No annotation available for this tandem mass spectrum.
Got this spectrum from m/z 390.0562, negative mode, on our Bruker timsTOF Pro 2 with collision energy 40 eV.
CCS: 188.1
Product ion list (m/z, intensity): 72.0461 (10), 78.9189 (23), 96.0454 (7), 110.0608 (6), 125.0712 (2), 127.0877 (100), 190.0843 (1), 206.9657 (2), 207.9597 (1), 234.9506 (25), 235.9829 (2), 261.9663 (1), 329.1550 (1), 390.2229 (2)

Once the [M-H]- adduct is accounted for, M = 390.0562 + 1.0073 = 391.0635 Da.
The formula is C16H18BrN5O2 (-2.3 ppm, RDBE 10).
How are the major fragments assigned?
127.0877 C6H11N2O-, loss of C10H6BrN3O
110.0608 C6H8NO-, loss of C10H9BrN4O
96.0454 C5H6NO-, loss of C11H11BrN4O
78.9189 Br-, loss of C16H17N5O2; bromide
72.0461 C3H6NO-, loss of C13H11BrN4O
Which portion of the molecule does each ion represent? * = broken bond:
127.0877 *N(C)C1CC(C(N)=O)C1
96.0454 *C1CC(C(N)=O)C1
Record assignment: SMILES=CN(C(=O)Nc1cnn(-c2ccccc2Br)c1)C1CC(C(N)=O)C1; formula=C16H18BrN5O2
